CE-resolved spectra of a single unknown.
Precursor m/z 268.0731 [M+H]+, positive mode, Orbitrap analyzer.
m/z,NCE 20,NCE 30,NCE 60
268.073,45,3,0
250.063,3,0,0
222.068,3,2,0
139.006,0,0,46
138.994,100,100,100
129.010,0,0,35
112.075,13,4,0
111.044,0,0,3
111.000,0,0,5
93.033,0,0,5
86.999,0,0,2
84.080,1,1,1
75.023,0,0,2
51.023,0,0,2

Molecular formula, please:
C13H14ClNO3
Molecular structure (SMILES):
O=C(O)C1CCN(C(=O)c2ccc(Cl)cc2)CC1
